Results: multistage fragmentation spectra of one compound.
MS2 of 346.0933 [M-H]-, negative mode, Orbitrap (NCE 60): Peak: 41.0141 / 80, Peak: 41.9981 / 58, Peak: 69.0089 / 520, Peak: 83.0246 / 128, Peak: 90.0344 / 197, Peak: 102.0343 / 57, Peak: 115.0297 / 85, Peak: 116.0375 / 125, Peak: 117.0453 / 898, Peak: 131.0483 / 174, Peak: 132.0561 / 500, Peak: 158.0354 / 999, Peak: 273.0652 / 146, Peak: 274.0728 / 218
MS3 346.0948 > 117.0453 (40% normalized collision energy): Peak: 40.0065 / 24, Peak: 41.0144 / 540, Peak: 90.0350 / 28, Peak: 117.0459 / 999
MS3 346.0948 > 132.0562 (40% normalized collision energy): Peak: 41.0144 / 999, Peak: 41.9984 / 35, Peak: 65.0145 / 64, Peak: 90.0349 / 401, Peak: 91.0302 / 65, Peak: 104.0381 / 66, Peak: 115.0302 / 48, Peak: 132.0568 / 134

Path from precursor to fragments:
C18H12N5O3- -(C11H7N3O3)-> C7H5N2-
C18H12N5O3- -(C11H6N2O3)-> C7H6N3-
formula	C18H13N5O3
smiles	Cc1nc(-c2cccc(NC(=O)c3ccc(-c4ncon4)cc3)c2)no1
